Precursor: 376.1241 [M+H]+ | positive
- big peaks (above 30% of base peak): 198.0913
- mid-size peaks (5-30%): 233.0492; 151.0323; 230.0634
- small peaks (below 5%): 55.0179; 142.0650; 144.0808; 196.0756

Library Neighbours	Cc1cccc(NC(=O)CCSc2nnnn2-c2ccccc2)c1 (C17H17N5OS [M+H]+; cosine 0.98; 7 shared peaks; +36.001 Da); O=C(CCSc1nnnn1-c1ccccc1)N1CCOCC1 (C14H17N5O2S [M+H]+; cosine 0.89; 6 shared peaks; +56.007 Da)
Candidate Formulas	C17H24ClFNO3P (+0.5 ppm), C15H21NO10 (+0.7 ppm), C13H23F2NO7S (+1.3 ppm), C14H22ClF4N3S (+2.4 ppm), C20H17N5OS (+3.8 ppm); 49 CHNOPSFCl formulas within 5 ppm
Formula	C20H17N5OS
Fragments	233.0492 C10H9N4OS+, 230.0634 C13H12NOS+, 198.0913 C13H12NO+, 55.0179 C3H3O+
Smiles	n1(-c2ccccc2)nnnc1SCCC(=O)Nc1cccc2ccccc12
Instrument	Orbitrap ID-X
Collision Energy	NCE 20%
